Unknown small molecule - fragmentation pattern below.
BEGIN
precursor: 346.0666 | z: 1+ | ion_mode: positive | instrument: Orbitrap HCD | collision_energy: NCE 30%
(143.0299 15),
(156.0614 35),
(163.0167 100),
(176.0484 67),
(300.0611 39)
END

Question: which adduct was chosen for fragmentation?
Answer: [M+H]+
Question: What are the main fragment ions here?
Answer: 300.0611 C12H12F2N3O2S+, 176.0484 C5H10N3O2S+, 156.0614 C8H8F2N+
Question: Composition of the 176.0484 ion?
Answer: C5H10N3O2S+
Question: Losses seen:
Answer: CH2O2 (formic acid (or H2O + CO)) to 300.0611
Question: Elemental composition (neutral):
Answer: C13H13F2N3O4S
Question: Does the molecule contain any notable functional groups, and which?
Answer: carboxylic acid, sulfonamide, benzene ring, imidazole, aryl fluoride
Question: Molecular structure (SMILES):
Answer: CN(C(C(=O)O)c1c(F)cccc1F)S(=O)(=O)c1cn(C)cn1
